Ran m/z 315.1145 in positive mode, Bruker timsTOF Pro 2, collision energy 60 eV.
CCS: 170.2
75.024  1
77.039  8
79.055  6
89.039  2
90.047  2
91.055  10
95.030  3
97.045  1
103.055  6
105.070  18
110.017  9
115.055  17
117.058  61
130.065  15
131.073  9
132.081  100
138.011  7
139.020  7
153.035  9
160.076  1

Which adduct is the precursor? [M+H]+
Formula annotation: C17H15FN2O3
Write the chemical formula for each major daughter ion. 132.081 C9H10N+, 117.058 C8H7N+, 105.070 C8H9+
Which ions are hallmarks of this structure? 91.055 = benzyl/tropylium
Structural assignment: NC(=O)c1c(F)cccc1OCC(=O)N1CCc2ccccc21
